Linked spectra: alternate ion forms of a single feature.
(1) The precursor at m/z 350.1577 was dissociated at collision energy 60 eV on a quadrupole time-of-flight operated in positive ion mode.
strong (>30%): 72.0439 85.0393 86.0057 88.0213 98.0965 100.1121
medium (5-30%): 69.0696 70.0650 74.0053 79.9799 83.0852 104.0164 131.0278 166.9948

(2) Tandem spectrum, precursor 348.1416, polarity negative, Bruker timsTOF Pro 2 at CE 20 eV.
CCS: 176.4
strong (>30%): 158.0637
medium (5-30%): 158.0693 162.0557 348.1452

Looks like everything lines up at 349.1504 from 350.1577 as [M+H]+, 349.1489 from 348.1416 as [M-H]- neutral.
Provide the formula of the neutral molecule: C14H27N3O3S2. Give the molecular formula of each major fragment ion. from the [M-H]- precursor, 158.0637 C7H12NOS-. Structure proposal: CC1CCCN(S(=O)(=O)N2CSCC2C(=O)NC(C)(C)C)C1.
